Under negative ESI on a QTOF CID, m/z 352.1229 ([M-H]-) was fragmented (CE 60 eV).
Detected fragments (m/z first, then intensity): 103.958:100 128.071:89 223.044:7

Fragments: 223.044 C11H11O3S-, 128.071 C6H10NO2-, 103.958 C2O3S-
Formula: C17H23NO5S
Rdbe: 7
Smiles: O=C(O)C1CCCCN1C(=O)CS(=O)(=O)CCCc1ccccc1
